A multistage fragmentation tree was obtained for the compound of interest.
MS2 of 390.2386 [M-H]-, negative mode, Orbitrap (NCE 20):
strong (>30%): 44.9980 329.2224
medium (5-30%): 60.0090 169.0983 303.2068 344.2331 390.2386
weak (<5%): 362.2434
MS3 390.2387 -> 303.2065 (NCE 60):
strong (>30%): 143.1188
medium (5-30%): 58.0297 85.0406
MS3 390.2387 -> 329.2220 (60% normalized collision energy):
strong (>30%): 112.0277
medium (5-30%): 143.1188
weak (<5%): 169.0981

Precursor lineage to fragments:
C21H32N3O4- -(C3H5NO2)-> C18H27N2O2-
C21H32N3O4- -(CH3NO2)-> C20H29N2O2-
{"formula": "C21H33N3O4", "class": "Hybrid peptides", "smiles": "CNC(=O)C(NC(=O)C(CCCc1ccccc1)C(C)N(O)C=O)C(C)(C)C"}
